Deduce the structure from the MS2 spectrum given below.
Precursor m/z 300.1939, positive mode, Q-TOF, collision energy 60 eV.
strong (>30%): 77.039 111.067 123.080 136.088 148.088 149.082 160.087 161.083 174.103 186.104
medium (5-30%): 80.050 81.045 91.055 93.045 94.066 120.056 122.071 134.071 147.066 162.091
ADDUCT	[M+H]+
FORMULA	C15H21N7
SMILES	Cn1ncnc1N1CC(c2nc(C3CC3)n[nH]2)C(C2CC2)C1
